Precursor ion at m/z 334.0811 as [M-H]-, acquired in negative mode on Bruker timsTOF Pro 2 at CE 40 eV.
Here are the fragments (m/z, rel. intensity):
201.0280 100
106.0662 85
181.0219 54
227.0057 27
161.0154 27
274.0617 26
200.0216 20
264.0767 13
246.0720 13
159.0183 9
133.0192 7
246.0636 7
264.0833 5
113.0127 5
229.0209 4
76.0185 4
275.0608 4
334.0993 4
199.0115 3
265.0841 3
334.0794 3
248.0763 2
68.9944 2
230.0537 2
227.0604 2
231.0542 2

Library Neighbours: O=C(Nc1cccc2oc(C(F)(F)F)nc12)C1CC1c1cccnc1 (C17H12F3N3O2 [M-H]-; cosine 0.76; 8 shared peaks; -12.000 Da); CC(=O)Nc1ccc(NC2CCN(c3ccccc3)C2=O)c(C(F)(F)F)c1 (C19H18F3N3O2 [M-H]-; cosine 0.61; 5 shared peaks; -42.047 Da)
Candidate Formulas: C16H12F3N3O2 (+0.6 ppm), C14H17F3NO3P (-4.3 ppm), C8H17ClF3N7S (-6.9 ppm), C10H19F2NO7S (+10.0 ppm); 81 CHNOPSFCl formulas within 10 ppm
Formula: C16H12F3N3O2
Precursor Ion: C16H11F3N3O2-
Groups: amide; benzene ring; pyridine; trifluoromethyl
Name: 2-(pyridin-3-yl)-N-[2-(trifluoromethyl)-1,3-benzoxazol-4-yl]propanamide
Smiles: CC(C(=O)Nc1cccc2oc(C(F)(F)F)nc12)c1cccnc1
